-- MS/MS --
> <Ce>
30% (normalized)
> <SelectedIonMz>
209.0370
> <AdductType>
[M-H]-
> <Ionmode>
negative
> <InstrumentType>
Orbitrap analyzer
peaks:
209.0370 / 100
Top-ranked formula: C11H11ClO2
Equivalents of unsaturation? 6
